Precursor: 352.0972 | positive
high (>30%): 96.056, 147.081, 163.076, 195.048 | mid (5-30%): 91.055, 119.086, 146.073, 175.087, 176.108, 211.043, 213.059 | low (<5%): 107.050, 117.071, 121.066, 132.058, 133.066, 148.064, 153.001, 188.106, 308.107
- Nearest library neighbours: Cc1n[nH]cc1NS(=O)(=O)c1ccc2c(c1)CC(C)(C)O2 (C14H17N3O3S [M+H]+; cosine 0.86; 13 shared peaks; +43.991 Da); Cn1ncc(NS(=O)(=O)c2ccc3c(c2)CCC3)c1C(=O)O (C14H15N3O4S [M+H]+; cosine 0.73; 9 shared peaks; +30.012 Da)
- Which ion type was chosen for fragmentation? [M+H]+
- Neutral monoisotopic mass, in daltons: 351.0889
- Which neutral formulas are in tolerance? C10H20F3N3O3S2 (+0.3 ppm), C15H17N3O5S (+2.9 ppm), C9H22FN3O6S2 (-9.9 ppm); 100 CHNOPSFCl formulas within 10 ppm
- From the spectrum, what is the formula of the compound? C15H17N3O5S
- From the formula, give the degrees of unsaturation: 9
- Identify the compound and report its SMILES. CC1(C)Cc2cc(S(=O)(=O)Nc3cnn(C)c3C(=O)O)ccc2O1
- Compound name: 4-(2,2-dimethyl-2,3-dihydro-1-benzofuran-5-sulfonamido)-1-methyl-1H-pyrazole-5-carboxylic acid
- Instrument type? Bruker timsTOF Pro 2
- Collision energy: 40 eV
- Collision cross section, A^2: 189.7
